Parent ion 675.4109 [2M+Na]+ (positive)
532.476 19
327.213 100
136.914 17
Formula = C19H26N4O
Instrument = Bruker timsTOF Pro 2
Collision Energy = 20 eV
Ccs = 261.5
